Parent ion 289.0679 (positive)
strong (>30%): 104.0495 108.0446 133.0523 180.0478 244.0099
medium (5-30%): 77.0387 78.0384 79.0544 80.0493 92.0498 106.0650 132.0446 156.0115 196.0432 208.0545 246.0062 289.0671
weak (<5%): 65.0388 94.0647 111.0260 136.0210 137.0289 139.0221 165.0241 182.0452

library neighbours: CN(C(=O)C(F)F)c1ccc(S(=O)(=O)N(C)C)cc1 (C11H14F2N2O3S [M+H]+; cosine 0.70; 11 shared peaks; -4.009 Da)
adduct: [M+H]+
candidate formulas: C11H16N2O3S2 (+1.4 ppm), C16H13FO2S (-4.9 ppm), C12H17O4PS (+7.3 ppm), C9H7F3N6O2 (+8.2 ppm), C14H10ClFN4 (+9.8 ppm); 55 CHNOPSFCl formulas within 10 ppm
formula: C11H16N2O3S2
neutral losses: C2H7N (dimethylamine or ethylamine) to 244.0099
smiles: O=C(CSC)Nc1ccc(S(=O)(=O)N(C)C)cc1
instrument: Bruker timsTOF Pro 2
collision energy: stepped 20/40/60 eV
ccs: 167.9
